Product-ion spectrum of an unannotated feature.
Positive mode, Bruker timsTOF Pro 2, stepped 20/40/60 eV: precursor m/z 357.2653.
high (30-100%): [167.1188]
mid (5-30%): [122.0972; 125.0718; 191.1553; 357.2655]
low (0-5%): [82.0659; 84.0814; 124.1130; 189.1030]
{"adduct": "[M+H]+", "formula": "C21H32N4O", "smiles": "C1CC1N1CCC(CNC(=O)N2CCC(Nc3cccc(C)c3)CC2)C1"}
